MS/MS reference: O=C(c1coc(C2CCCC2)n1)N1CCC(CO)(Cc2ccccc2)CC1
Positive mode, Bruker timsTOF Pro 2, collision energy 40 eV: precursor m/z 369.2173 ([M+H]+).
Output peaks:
MZ = 369.217 | i = 65 | ion = C22H29N2O3+
MZ = 193.097 | i = 61 | ion = C10H13N2O2+
MZ = 188.144 | i = 59 | ion = C13H18N+
MZ = 164.071 | i = 1000 | ion = C9H10NO2+
MZ = 136.076 | i = 138 | ion = C8H10NO+
MZ = 129.070 | i = 66 | ion = C10H9+
MZ = 91.055 | i = 125 | ion = C7H7+
MZ = 81.070 | i = 73 | ion = C6H9+
Ion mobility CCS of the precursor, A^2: 194.1
